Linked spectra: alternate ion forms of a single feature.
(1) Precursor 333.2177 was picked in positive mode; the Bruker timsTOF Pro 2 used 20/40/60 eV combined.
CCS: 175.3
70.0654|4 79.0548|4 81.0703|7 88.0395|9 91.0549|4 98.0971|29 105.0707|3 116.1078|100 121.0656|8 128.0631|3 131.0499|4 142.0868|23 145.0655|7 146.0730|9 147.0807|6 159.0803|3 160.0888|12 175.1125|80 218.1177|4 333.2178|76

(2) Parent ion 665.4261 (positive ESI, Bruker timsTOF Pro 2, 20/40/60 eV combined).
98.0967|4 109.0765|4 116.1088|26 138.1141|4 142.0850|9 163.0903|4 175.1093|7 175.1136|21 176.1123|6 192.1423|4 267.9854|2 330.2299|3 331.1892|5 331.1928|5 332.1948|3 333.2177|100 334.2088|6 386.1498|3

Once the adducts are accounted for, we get 332.2104 from 333.2177 as [M+H]+; 332.2094 from 665.4261 as [2M+H]+.
Provide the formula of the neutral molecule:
C19H28N2O3
What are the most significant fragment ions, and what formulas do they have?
from the [2M+H]+ precursor, 333.2177 C19H29N2O3+; 175.1136 C12H15O+; 142.0850 C7H12NO2+; 116.1088 C6H14NO+; 98.0967 C6H12N+
Q: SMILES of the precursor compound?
COc1ccc2c(c1)CCCC2CNC(=O)N1CCCC(CO)C1
